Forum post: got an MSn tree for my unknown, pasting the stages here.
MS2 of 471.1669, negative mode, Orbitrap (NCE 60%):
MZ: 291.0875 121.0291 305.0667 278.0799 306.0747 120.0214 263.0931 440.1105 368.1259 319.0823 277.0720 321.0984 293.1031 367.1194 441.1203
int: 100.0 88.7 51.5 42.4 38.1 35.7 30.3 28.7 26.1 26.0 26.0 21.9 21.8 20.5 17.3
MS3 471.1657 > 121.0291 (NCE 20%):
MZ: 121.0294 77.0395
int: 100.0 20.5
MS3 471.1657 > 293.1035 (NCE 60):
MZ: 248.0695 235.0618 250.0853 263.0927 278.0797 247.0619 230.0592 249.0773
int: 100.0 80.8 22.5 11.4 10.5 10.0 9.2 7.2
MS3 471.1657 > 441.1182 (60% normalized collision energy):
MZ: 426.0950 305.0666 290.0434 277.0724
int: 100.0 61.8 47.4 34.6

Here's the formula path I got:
C26H23N4O5- -(C19H18N4O3)-> C7H5O2-
C26H23N4O5- -(C10H10O3)-> C16H13N4O2-
C26H23N4O5- -(C2H6)-> C24H17N4O5-
What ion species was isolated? [M-H]-. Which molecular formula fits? C26H24N4O5. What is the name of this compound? Lotamilast. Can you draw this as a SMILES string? CNc1nc(-c2cccc(NC(=O)c3ccc(C(=O)OC)cc3)c2)c2cc(OC)c(OC)cc2n1.
